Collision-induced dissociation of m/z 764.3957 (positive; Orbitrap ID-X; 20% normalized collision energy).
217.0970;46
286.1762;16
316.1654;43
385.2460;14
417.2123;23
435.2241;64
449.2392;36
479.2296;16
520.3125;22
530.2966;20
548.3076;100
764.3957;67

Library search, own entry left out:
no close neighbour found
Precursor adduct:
[M+H]+
Write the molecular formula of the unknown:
C39H53N7O9
Compound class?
Amino acids, peptides, and analogues
Give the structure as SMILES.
CCC(C)C1NC(=O)C2CCCN2C(=O)C(C(C)C)NC(=O)c2ccccc2NC(=O)C(Cc2ccc(O)cc2)NC(=O)C(C)NC(=O)C(C(C)O)NC1=O
